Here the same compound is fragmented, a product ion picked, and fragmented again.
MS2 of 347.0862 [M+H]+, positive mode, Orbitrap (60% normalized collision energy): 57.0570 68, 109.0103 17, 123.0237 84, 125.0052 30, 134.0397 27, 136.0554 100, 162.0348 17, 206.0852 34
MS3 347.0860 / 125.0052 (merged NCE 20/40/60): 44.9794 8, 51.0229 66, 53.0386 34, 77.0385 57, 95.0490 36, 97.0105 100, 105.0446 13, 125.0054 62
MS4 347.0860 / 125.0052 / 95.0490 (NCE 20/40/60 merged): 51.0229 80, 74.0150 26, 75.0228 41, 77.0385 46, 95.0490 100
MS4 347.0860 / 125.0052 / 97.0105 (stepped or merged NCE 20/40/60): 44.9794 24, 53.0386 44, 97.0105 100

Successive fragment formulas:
C17H16FN2O3S+, minus C11H11FN2O2 gives C6H5OS+, minus CO gives C5H5S+
{"formula": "C17H15FN2O3S", "smiles": "CN(C)c1oc(-c2ccccc2F)nc1S(=O)(=O)c1ccccc1"}
